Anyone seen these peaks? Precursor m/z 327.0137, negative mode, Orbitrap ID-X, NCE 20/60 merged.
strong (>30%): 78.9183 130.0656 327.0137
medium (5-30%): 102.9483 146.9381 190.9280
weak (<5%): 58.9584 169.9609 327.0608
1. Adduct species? [M-H]-
2. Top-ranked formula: C16H13BrN2O
3. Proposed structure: Cc1ccc(C2C=NN(c3ccc(Br)cc3)C2=O)cc1
